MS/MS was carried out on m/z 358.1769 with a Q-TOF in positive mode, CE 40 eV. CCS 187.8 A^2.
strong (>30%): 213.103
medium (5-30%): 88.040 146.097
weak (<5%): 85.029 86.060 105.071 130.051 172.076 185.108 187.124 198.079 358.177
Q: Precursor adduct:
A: [M+H]+
Q: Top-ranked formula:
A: C19H23N3O4
Q: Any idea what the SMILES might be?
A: Cc1ccc(C)c(-n2ncc(C(=O)N3CCOC(CC(=O)O)C3)c2C)c1
